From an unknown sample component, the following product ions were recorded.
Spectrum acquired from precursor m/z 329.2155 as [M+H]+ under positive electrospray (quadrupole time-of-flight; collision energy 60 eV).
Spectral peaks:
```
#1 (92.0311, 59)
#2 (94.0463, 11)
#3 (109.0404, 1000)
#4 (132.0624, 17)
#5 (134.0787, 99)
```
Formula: C16H26F2N4O
Smiles: CCC(CC)n1nc(C(=O)NC2CCN(CC(F)F)C2)cc1C
